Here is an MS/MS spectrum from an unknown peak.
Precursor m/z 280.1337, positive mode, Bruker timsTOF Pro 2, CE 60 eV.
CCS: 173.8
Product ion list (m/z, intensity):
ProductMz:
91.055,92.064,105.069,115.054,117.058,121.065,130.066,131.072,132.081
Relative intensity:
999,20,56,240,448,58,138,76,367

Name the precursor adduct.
[M+H-NH3]+
Neutral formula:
C18H20N2O2
Does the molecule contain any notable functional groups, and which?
amide, methoxy, primary amine, benzene ring
Annotation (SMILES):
COc1ccccc1CC(=O)NC1Cc2ccccc2C1N
